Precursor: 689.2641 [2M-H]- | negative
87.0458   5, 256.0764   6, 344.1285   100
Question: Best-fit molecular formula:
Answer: C14H23N3O5S
Question: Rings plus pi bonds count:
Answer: 5
Question: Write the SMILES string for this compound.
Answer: CCn1cc(S(=O)(=O)N2CCC(O)(C(C)(C)C(=O)O)CC2)cn1
Question: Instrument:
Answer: Bruker timsTOF Pro 2
Question: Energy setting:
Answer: 40 eV
Question: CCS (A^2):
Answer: 242.9
